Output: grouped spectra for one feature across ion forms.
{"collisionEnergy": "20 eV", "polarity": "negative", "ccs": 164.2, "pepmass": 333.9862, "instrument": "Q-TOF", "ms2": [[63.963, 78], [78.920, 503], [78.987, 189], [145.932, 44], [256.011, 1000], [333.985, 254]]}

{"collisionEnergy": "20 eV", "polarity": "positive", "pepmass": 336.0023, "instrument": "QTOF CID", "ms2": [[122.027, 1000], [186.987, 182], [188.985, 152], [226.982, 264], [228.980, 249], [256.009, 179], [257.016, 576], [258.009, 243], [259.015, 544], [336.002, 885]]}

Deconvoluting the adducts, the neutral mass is 334.9935 from 333.9862 as [M-H]-; 334.9950 from 336.0023 as [M+H]+.
1. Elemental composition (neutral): C10H14BrN3O3S
2. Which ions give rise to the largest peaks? from the [M-H]- precursor, 256.011 C9H11BrN3O-, 78.987 CH3O2S-, 78.920 Br-, 63.963 O2S-
3. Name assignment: N-(3-bromo-4-methylpyridin-2-yl)-2-(N-methylmethanesulfonamido)acetamide
4. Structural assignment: Cc1ccnc(NC(=O)CN(C)S(C)(=O)=O)c1Br
